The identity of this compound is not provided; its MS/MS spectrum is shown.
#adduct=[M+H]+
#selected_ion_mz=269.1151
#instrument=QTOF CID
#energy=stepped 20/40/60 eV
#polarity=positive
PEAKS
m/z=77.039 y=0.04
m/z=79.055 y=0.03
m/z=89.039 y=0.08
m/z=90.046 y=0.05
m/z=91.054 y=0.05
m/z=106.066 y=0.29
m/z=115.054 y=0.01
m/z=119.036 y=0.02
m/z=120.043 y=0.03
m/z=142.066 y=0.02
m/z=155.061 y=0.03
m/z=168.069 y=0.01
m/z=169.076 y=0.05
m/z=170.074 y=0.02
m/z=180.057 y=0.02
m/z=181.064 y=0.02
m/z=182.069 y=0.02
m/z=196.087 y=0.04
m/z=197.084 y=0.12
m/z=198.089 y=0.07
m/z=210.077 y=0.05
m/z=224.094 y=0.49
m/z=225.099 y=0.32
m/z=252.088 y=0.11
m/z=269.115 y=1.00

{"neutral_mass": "268.1073", "precursor_ion": "C13H13N6O+", "fragments": "225.099 C12H11N5+, 224.094 C12H10N5+, 106.066 C7H8N+", "neutral_losses": "CH3NO (formamide (or NH3 + CO)) to 224.094", "diagnostic_ions": "91.054 = benzyl/tropylium, 77.039 = phenyl", "formula": "C13H12N6O", "rdbe": "11", "groups": "amide; aniline nitrogen; benzene ring; pyrazole; pyrimidine", "smiles": "NC(=O)Cc1ccc(Nc2ncnc3[nH]ncc23)cc1"}
